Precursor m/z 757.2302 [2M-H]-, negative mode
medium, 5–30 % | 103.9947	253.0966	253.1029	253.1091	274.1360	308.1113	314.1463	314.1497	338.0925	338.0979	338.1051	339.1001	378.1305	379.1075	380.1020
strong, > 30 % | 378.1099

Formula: C15H20F3N3O3S
Smiles: CN1CCCC(NS(=O)(=O)c2ccc(C(=O)NCC(F)(F)F)cc2)C1
Instrument: Bruker timsTOF Pro 2
Collision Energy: 60 eV
Ccs: 255.2
